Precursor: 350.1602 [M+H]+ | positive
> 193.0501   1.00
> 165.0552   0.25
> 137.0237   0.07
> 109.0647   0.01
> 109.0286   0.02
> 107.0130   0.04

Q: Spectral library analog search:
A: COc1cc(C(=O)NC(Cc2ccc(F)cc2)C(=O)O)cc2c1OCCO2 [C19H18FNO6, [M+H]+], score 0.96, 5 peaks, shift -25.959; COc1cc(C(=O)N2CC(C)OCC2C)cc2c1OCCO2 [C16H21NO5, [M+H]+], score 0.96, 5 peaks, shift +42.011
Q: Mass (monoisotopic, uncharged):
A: 349.1525
Q: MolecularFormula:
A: C18H23NO6
Q: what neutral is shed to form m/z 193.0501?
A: C8H15NO2
Q: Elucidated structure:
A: COc1cc(C(=O)OCC(=O)N2CCC(C)CC2)cc2c1OCCO2
Q: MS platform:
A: Bruker timsTOF Pro 2
Q: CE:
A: 40 eV
Q: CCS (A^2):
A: 188.8
